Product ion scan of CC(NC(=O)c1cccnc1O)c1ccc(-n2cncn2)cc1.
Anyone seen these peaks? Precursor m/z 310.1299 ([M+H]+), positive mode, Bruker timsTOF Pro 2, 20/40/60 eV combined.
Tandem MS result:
#peak_mz	abundance	annotation
122.0238	0.190	C6H4NO2+
128.0498	0.228	C9H6N+
145.0761	0.601
146.0724	0.729	C8H8N3+
172.0873	0.565	C10H10N3+
174.0906	0.206
189.1140	0.840	C10H13N4+
310.1305	1.000	C16H16N5O2+
